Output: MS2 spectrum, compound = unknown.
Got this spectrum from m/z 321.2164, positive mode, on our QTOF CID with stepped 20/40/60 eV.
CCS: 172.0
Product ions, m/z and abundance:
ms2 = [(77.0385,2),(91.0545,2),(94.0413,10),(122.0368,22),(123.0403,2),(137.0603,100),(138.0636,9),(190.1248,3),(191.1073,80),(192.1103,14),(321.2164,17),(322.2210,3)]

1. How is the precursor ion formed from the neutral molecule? [M+H]+
2. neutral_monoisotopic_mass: 320.2100
3. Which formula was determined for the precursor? C18H29N2O3+
4. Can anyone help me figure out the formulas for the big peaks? 191.1073 C12H15O2+, 137.0603 C8H9O2+, 122.0368 C7H6O2+, 94.0413 C6H6O+
5. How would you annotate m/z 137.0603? C8H9O2+
6. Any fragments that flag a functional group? 91.0545 = benzyl/tropylium
7. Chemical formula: C18H28N2O3
8. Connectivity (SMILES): COc1ccc(CNCC2CN(C)CCO2)cc1OCC1CC1
